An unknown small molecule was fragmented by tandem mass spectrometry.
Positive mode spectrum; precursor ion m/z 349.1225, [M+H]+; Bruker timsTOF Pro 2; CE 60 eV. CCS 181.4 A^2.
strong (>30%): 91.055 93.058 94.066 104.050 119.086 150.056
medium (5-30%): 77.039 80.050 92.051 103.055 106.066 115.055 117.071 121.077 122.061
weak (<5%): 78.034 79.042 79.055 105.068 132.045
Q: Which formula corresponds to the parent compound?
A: C17H20N2O4S
Q: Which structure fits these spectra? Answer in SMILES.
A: Cc1cc(C)c(S(=O)(=O)NC(Cc2ccncc2)C(=O)O)c(C)c1
